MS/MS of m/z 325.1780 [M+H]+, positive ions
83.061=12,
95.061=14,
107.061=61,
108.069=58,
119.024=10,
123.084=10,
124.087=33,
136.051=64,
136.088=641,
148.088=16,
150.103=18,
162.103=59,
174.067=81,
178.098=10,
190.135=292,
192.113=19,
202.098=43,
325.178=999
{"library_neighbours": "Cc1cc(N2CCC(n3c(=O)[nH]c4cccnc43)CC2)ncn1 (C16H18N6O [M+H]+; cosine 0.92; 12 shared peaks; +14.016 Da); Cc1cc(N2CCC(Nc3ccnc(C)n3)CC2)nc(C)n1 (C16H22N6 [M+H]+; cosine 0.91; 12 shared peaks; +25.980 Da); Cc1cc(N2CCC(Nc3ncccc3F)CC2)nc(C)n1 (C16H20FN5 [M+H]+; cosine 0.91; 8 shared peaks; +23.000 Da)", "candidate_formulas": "C17H20N6O (+2.7 ppm), C16H30ClFOS (+5.3 ppm), C12H20F4N6 (+6.7 ppm), C14H24N6OS (-7.7 ppm); 35 CHNOPSFCl formulas within 10 ppm", "formula": "C17H20N6O", "rdbe": "11", "smiles": "Cc1cc(N2CCC(n3c(=O)[nH]c4cccnc43)CC2)nc(C)n1", "instrument": "Bruker timsTOF Pro 2", "collision_energy": "stepped 20/40/60 eV", "ccs": "183.7"}
